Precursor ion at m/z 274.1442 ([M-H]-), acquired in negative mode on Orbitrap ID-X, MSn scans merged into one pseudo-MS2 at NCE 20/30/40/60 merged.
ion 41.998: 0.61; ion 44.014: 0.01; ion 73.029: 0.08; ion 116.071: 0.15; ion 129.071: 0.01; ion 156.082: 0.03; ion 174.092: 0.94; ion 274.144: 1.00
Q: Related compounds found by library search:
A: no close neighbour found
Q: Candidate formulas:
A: C10H22N5O2P (+1.3 ppm), C14H23F2NS (-1.6 ppm), C16H21NO3 (-2.4 ppm), C9H18FN7O2 (+3.2 ppm), C9H21N7OS (-4.9 ppm); 7 CHNOPSFCl formulas within 5 ppm
Q: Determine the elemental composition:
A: C16H21NO3
Q: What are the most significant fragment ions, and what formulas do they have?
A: 174.092 C11H12NO-, 116.071 C5H10NO2-, 41.998 CNO-
Q: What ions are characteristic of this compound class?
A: 41.998 = cyanate
Q: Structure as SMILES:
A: CC(NC(=O)C1CCc2ccccc2C1)C(C)C(=O)O
Q: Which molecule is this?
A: 2-methyl-3-[(1,2,3,4-tetrahydronaphthalen-2-yl)formamido]butanoic acid
